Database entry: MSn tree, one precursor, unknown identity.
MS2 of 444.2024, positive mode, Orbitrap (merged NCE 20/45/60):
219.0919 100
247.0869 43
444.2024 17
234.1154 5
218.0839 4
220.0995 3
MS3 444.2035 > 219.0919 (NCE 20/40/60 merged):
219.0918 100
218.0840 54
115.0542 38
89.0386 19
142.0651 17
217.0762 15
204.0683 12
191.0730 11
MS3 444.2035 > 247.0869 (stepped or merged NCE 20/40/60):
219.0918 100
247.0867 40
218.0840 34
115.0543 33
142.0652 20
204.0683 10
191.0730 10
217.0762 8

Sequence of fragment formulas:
C25H26N5O3+ -(C10H15N3O3)-> C15H11N2+
C25H26N5O3+ -(C9H15N3O2)-> C16H11N2O+
How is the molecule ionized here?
[M+H]+
Composition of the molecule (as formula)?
C25H25N5O3
Best-matching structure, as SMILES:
Cc1ccc2nc(-c3cccnc3)cc(C(=O)N3CCCC3CC3(C)NC(=O)NC3=O)c2c1
